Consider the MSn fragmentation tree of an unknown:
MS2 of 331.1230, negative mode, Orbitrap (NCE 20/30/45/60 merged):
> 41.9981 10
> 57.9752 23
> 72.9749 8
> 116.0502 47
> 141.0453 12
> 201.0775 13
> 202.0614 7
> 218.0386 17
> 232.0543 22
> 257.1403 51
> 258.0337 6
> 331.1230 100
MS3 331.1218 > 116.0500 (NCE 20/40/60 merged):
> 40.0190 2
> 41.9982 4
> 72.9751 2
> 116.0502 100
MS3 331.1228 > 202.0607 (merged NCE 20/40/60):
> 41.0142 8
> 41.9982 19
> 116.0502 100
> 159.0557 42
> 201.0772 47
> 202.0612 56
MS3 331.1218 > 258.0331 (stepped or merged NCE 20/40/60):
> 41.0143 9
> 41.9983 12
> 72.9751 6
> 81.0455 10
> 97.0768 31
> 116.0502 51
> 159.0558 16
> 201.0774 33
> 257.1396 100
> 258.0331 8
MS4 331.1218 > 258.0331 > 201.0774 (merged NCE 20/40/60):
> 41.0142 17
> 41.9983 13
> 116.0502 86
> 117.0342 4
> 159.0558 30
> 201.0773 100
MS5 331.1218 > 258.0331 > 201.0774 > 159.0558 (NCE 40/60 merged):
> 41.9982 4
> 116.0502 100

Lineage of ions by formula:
C16H19N4O2S- -(C4H11N)-> C12H8N3O2S-
1. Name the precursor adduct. [M-H]-
2. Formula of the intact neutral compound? C16H20N4O2S
3. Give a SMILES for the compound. CC(C)(C)NC(=O)CSc1nc(=O)c(-c2ccccc2)c(N)[nH]1
